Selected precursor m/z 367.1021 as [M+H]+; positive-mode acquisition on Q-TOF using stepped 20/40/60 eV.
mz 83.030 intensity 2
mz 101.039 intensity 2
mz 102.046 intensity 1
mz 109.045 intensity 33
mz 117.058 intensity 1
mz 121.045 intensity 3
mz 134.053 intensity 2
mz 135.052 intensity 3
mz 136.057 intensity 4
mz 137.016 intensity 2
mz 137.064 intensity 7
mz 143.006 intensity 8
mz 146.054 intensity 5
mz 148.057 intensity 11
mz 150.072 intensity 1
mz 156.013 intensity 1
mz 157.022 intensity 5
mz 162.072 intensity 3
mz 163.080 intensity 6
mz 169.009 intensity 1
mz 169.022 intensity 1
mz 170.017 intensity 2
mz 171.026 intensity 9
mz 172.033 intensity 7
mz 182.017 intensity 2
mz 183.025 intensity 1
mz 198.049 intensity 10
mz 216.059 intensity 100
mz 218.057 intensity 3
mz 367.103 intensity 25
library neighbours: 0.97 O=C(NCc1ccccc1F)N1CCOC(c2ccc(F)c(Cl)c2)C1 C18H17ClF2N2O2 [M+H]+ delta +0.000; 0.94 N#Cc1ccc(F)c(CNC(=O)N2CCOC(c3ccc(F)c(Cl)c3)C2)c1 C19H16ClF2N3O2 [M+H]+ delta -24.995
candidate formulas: C18H17ClF2N2O2 (+0.4 ppm), C11H17ClF2N8S (-1.4 ppm), C15H17F3O7 (+6.0 ppm), C15H21ClF2N2O2S (-8.8 ppm), C11H24FO8PS (+9.5 ppm); 139 CHNOPSFCl formulas within 10 ppm
formula: C18H17ClF2N2O2
smiles: O=C(NCc1ccc(F)cc1)N1CCOC(c2ccc(F)c(Cl)c2)C1
name: 2-(3-chloro-4-fluorophenyl)-N-[(4-fluorophenyl)methyl]morpholine-4-carboxamide
